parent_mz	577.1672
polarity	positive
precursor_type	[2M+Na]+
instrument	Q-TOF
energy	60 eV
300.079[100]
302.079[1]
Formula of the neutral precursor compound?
C13H15N3O2S
